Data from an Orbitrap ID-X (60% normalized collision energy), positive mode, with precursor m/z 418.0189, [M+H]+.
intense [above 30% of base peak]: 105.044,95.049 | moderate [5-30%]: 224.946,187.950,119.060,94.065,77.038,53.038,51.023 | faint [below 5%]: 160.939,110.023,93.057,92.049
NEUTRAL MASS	417.0124
FORMULA	C18H13BrFN3O3
SMILES	COc1cc(=O)n(-c2ccccc2)nc1C(=O)Nc1ccc(Br)cc1F
